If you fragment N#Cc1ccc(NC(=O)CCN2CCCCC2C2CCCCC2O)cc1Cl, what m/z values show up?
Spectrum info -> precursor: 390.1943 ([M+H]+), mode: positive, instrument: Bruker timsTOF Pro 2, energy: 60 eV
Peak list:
70.0660 (4%) (C4H8N+), 79.0546 (4%) (C6H7+), 81.0704 (5%) (C6H9+), 82.0656 (2%) (C5H8N+), 84.0812 (3%) (C5H10N+), 91.0547 (4%) (C7H7+), 93.0704 (3%) (C7H9+), 95.0860 (4%) (C7H11+), 96.0818 (22%) (C6H10N+), 98.0970 (100%) (C6H12N+), 110.0972 (3%) (C7H12N+), 150.1283 (5%) (C10H16N+), 151.0068 (11%) (C7H4ClN2+), 178.1601 (15%) (C12H20N+), 179.0016 (8%) (C8H4ClN2O+).
CCS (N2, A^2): 201.7
